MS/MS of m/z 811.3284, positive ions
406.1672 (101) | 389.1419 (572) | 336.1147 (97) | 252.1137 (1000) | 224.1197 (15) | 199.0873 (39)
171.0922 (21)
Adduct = [2M+H]+
Formula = C22H20FN5O2
Fragments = 406.1672 C22H21FN5O2+, 336.1147 C19H15FN3O2+, 252.1137 C15H14N3O+
Smiles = Cc1ccc(-c2nn(CCC#N)cc2C(=O)Nc2ccc(F)c(C(N)=O)c2)cc1C
Instrument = Bruker timsTOF Pro 2
Collision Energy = 60 eV
Ccs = 278.2
